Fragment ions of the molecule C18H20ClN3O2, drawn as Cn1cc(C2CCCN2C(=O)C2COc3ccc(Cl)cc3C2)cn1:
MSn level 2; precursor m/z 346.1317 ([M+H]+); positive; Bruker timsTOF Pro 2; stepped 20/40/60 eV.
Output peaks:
70.065 : 66 [C4H8N+], 94.065 : 13 [C6H8N+], 95.061 : 18 [C5H7N2+], 103.055 : 29 [C8H7+],
132.058 : 17, 135.092 : 89 [C8H11N2+], 139.032 : 24 [C8H8Cl+], 152.119 : 13 [C8H14N3+],
167.027 : 28 [C9H8ClO+], 264.079 : 13 [C14H15ClNO2+], 346.132 : 100 [C18H21ClN3O2+]
